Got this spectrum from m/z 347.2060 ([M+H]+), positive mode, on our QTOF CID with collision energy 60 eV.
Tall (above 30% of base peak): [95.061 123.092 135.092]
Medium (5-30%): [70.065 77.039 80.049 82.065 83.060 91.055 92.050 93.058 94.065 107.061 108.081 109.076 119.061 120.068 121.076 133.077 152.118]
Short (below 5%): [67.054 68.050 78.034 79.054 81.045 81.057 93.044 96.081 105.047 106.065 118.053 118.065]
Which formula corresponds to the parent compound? C16H25F3N4O
SMILES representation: Cn1cc(C2CCN(C(=O)NC(CC(C)(C)C)C(F)(F)F)C2)cn1
Proper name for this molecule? 3-(1-methyl-1H-pyrazol-4-yl)-N-(1,1,1-trifluoro-4,4-dimethylpentan-2-yl)pyrrolidine-1-carboxamide
